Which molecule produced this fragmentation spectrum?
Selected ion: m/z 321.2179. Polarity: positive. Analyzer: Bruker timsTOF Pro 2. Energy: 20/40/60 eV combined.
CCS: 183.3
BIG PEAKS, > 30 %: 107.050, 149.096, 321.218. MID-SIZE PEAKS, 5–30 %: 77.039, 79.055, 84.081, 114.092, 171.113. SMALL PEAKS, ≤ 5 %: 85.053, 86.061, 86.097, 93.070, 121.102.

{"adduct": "[M+H]+", "precursor_ion": "C18H29N2O3+", "fragments": "171.113 C8H15N2O2+; 149.096 C10H13O+; 114.092 C6H12NO+; 107.050 C7H7O+; 77.039 C6H5+", "formula": "C18H28N2O3", "groups": "amide; tertiary amine; benzene ring; morpholine", "smiles": "CCN1CCOC(C(=O)N(C)Cc2cccc(OC(C)C)c2)C1"}
